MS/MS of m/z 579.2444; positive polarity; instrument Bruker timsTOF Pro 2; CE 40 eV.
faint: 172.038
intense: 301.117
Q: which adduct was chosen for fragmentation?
[2M+Na]+
What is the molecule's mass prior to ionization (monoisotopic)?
278.1267
State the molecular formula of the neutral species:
C14H18N2O4
Peak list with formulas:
301.117 C14H18N2NaO4+
SMILES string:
Cc1cccn(CC(=O)N2CCCC(C(=O)O)C2)c1=O
